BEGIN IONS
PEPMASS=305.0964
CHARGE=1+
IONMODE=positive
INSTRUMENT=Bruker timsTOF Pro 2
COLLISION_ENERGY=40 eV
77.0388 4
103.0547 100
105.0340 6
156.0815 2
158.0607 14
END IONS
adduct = [M+H]+
candidate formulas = C10H11F3N6O2 (-1.4 ppm), C15H16N2O3S (+3.2 ppm), C11H22ClFO4S (-6.6 ppm); 60 CHNOPSFCl formulas within 10 ppm
formula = C15H16N2O3S
precursor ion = C15H17N2O3S+
diagnostic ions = 77.0388 = phenyl
rdbe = 9
smiles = C#CCN(Cc1ncc(-c2ccccc2)o1)S(=O)(=O)CC
